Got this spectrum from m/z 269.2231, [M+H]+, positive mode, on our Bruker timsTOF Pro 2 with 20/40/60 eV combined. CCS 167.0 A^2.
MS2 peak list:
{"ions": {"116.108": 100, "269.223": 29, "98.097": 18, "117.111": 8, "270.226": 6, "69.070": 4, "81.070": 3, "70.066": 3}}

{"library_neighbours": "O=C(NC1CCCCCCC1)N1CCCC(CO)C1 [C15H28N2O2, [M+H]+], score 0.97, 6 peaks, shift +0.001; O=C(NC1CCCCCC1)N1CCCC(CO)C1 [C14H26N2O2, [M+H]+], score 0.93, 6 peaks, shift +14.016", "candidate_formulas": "C15H28N2O2 (+2.8 ppm), C8H25FN8O (+8.5 ppm)", "formula": "C15H28N2O2", "fragments": "116.108 C6H14NO+, 98.097 C6H12N+, 69.070 C5H9+", "groups": "alcohol; urea; piperidine", "smiles": "C1CC(CO)CN(C(=O)NC2CCCC(C)C2C)C1", "name": "N-(2,3-dimethylcyclohexyl)-3-(hydroxymethyl)piperidine-1-carboxamide"}
